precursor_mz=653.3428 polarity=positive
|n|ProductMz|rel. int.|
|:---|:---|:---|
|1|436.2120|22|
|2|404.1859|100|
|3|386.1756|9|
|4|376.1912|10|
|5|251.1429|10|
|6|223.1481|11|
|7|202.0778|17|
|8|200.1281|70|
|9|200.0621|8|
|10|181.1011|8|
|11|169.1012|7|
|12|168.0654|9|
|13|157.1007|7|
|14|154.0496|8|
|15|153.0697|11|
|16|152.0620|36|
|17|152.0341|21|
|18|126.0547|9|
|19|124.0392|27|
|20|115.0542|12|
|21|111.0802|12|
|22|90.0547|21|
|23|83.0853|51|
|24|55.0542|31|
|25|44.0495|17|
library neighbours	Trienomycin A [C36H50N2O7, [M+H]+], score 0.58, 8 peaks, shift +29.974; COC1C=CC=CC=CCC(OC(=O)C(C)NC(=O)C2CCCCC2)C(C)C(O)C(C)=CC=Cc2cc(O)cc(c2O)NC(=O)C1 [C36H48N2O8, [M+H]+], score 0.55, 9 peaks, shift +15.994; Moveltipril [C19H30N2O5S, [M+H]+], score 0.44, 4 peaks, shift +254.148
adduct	[M+H]+
neutral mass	652.3360
formula	C36H48N2O9
fragments	436.2120 C26H30NO5+; 404.1859 C25H26NO4+; 200.1281 C10H18NO3+; 124.0392 C6H6NO2+; 90.0547 C3H8NO2+; 83.0853 C6H11+; 55.0542 C4H7+; 44.0495 C2H6N+
smiles	COC1C=CC=CC=CCC(OC(=O)C(C)NC(=O)C2CCCCC2)C(C)C(O)C(C)=CCCC2=C(O)C(=O)C=C(NC(=O)C1)C2=O
name	Hydroxymycotrienin A
instrument	Orbitrap ID-X, MSn scans merged into one pseudo-MS2
collision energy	merged NCE 20/30/40/60
